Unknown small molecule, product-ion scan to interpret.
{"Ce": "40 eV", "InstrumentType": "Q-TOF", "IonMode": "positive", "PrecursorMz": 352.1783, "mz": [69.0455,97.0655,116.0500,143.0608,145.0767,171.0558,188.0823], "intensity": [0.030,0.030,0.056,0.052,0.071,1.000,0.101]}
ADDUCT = [M+H]+
PRECURSOR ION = C19H22N5O2+
FRAGMENTS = 188.0823 C10H10N3O+, 171.0558 C10H7N2O+, 145.0767 C9H9N2+
FORMULA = C19H21N5O2
GROUPS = amide, alcohol, benzene ring, imidazole, pyrazole
SMILES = O=C(NC1CC(Cn2ccnc2)CC1O)c1ccc(-c2cn[nH]c2)cc1
NAME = rac-N-[(1R,2R)-2-hydroxy-4-[(1H-imidazol-1-yl)methyl]cyclopentyl]-4-(1H-pyrazol-4-yl)benzamide
